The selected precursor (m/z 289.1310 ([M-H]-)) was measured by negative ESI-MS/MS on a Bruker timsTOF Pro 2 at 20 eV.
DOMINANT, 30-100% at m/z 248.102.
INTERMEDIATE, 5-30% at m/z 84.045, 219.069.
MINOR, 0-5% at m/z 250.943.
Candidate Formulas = C14H18N4O3 (+1.3 ppm), C9H21F3N4OS (-1.9 ppm), C12H20F2N4S (+2.1 ppm), C10H22F3N2O2P (+4.1 ppm), C8H20F2N4O5 (-6.5 ppm); 18 CHNOPSFCl formulas within 10 ppm
Formula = C14H18N4O3
Fragments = 84.045 C4H6NO-
Groups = urea, pyridine
Smiles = CCOc1ccc(NC(=O)N(C)c2c(C)noc2C)cn1
